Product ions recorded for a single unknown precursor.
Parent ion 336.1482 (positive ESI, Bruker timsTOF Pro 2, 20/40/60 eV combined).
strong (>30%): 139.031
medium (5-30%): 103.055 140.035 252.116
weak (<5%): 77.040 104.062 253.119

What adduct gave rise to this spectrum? [M+H]+. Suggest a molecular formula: C17H22ClN3O2. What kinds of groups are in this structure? secondary amine; benzene ring; aryl chloride. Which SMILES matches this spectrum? C1CC(C(NCc2ccc(Cl)cc2C)c2nc(C)no2)CCO1.
